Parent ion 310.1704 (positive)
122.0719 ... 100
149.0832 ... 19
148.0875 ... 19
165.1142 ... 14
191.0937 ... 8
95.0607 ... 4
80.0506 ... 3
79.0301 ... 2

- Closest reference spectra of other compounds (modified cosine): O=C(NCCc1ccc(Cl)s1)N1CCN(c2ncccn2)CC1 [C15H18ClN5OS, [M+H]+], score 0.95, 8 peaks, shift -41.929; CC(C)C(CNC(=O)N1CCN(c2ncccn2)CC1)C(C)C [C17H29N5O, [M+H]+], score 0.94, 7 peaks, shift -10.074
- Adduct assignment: [M+H]+
- Which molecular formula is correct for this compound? C14H23N5OS
- Which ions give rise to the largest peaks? 191.0937 C9H11N4O+; 165.1142 C8H13N4+; 149.0832 C7H9N4+; 148.0875 C8H10N3+; 122.0719 C6H8N3+
- SMILES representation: CCC(CSC)NC(=O)N1CCN(c2ncccn2)CC1
- Instrument: Bruker timsTOF Pro 2
- CE: 40 eV
- Collision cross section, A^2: 171.6
